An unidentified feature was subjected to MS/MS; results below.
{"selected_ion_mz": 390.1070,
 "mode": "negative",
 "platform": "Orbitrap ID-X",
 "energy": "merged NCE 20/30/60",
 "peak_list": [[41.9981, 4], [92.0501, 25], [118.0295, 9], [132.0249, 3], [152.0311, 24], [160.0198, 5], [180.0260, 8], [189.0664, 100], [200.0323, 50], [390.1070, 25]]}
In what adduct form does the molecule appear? [M-H]-. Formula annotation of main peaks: 200.0323 C9H5F3NO-, 189.0664 C10H9N2O2-, 92.0501 C6H6N-. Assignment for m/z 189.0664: C10H9N2O2-. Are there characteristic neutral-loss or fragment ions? 41.9981 = cyanate. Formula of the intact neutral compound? C19H16F3N3O3. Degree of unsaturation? 12. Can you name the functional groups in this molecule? amide, benzene ring, pyridine, furan, trifluoromethyl. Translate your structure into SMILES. CCNC(=O)c1ccc(NC(=O)c2cc3c(C(F)(F)F)cc(C)nc3o2)cc1.
